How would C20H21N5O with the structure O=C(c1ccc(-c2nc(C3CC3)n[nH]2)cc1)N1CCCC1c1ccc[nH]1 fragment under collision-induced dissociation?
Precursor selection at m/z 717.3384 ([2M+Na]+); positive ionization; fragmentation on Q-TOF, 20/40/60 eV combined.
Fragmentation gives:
strong (>30%): 370.165 [C20H21N5NaO+]
medium (5-30%): 212.081 [C12H10N3O+]
Ion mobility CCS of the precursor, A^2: 276.0
